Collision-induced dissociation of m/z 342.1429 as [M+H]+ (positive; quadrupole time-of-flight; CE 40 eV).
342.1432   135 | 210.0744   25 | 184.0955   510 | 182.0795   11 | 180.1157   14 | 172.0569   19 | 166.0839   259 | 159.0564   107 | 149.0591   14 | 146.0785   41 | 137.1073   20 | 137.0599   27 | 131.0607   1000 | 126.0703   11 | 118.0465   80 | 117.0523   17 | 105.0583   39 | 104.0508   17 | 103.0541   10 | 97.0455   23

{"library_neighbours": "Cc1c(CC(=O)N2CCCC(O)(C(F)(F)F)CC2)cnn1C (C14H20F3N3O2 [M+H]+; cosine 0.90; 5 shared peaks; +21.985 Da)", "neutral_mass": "341.1351", "formula": "C16H18F3N3O2", "precursor_ion": "C16H19F3N3O2+", "smiles": "C(O)C1(C(F)(F)F)CCN(C(=O)Cc2ccc3[nH]ncc3c2)CC1"}
